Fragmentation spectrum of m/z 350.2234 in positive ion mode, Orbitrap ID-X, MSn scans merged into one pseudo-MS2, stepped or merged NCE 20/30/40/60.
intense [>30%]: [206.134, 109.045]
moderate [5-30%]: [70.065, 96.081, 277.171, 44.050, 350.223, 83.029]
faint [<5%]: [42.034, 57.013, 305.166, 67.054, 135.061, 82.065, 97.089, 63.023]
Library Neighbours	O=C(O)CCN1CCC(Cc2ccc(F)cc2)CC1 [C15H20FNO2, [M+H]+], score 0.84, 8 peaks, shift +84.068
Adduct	[M+H]+
Neutral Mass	349.2166
Candidate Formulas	C9H26F3N9O2 (-0.1 ppm), C19H28FN3O2 (-1.2 ppm), C12H28FN9S (-3.2 ppm), C21H32ClNO (-3.2 ppm), C14H31N5O3S (+3.9 ppm); 11 CHNOPSFCl formulas within 5 ppm
Formula	C19H28FN3O2
Precursor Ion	C19H29FN3O2+
Fragments	277.171 C16H22FN2O+; 206.134 C13H17FN+; 109.045 C7H6F+; 96.081 C6H10N+; 70.065 C4H8N+
Diagnostic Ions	109.045 = fluorobenzyl
Groups	amide, tertiary amine, benzene ring, piperidine, aryl fluoride
Smiles	CC(NC(=O)CN1CCC(Cc2cccc(F)c2)CC1)C(=O)N(C)C
